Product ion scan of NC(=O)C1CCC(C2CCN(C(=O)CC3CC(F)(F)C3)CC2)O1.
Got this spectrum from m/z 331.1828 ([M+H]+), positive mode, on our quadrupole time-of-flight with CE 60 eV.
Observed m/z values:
strong (>30%): 85.046 [C5H6F+] 91.055 107.087 109.101 [C8H13+] 110.097 [C7H12N+] 136.112 [C9H14N+] 154.124 [C9H16NO+]
medium (5-30%): 77.021 [C3H3F2+]
